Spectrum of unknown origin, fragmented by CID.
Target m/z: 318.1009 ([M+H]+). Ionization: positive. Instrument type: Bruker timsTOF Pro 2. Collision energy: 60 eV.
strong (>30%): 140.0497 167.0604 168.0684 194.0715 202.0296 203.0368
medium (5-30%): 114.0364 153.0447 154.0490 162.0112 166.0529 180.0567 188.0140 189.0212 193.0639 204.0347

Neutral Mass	317.0931
Precursor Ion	C16H17ClN3O2+
Fragments	204.0347 C10H7ClN3+, 203.0368 C11H8ClN2+, 194.0715 C12H8N3+, 189.0212 C10H6ClN2+, 168.0684 C11H8N2+, 167.0604 C11H7N2+, 166.0529 C11H6N2+, 153.0447 C10H5N2+
Formula	C16H16ClN3O2
Rdbe	10
Groups	methoxy, aniline nitrogen, nitrile, benzene ring, pyridine, morpholine, aryl chloride
Smiles	C(OC)C1CN(c2c(C#N)cnc3c(Cl)cccc23)CCO1
